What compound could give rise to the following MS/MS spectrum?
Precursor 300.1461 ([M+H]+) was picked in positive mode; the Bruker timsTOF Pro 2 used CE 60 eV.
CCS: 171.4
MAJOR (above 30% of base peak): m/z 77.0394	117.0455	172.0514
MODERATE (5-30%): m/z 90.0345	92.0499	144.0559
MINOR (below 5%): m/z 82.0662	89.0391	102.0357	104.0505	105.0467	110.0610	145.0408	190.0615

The [M+H]+ assignment implies a neutral mass of 300.1461 - 1.0073 = 299.1388 Da.
Formula: C15H17N5O2, +2.0 ppm, RDBE 10 (one of 25 candidates at 10 ppm).
Fragment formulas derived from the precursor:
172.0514 C9H6N3O+, loss of C6H12N2O
117.0455 C7H5N2+, loss of C8H13N3O2
92.0499 C6H6N+, loss of C9H12N4O2
90.0345 C6H4N+, loss of C9H14N4O2
77.0394 C6H5+, loss of C9H13N5O2; phenyl
Fragment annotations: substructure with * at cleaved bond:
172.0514 *C(=O)c1ncn(-c2ccccc2)n1
77.0394 *c1ccccc1
It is (3S,4S)-4-methyl-1-(1-phenyl-1H-1,2,4-triazole-3-carbonyl)pyrrolidine-3-carboxamide, C15H17N5O2; SMILES string O=C(c1ncn(-c2ccccc2)n1)N1CC(C)C(C(N)=O)C1.
